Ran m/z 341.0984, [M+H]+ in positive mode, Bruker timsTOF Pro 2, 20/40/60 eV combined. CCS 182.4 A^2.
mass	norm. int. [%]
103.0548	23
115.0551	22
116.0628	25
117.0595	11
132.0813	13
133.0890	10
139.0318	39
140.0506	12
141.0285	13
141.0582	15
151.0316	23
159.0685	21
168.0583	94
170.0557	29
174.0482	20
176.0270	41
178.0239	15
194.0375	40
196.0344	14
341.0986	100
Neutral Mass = 340.0902
Precursor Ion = C15H16ClF2N4O+
Formula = C15H15ClF2N4O
Smiles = O=C(Nc1cnn(CC(F)F)c1)N1CCc2cc(Cl)ccc2C1
